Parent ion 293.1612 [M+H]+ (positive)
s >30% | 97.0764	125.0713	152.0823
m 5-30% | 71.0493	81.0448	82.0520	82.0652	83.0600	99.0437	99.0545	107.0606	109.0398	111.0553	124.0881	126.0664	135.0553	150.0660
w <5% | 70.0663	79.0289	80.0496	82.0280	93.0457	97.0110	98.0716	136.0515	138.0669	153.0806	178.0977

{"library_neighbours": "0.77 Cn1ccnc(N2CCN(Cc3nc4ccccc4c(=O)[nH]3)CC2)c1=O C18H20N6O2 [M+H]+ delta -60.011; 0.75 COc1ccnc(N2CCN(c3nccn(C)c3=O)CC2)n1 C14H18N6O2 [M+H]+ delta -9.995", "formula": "C14H20N4O3", "fragments": "152.0823 C7H10N3O+; 135.0553 C7H7N2O+; 126.0664 C5H8N3O+; 125.0713 C6H9N2O+; 109.0398 C5H5N2O+; 97.0764 C5H9N2+; 83.0600 C4H7N2+; 71.0493 C4H7O+", "smiles": "COC1CC1C(=O)N1CCN(c2nccn(C)c2=O)CC1", "instrument": "Bruker timsTOF Pro 2", "collision_energy": "60 eV", "ccs": "168.5"}
